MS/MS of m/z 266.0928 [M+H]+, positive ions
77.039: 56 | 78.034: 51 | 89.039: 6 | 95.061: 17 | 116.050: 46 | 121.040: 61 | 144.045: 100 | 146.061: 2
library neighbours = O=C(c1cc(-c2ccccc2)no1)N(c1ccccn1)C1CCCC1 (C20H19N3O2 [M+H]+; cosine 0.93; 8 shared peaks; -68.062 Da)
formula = C15H11N3O2
diagnostic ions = 77.039 = phenyl
smiles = O=C(Nc1ccccn1)c1cc(-c2ccccc2)no1
instrument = Bruker timsTOF Pro 2
collision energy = 40 eV
ccs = 163.0
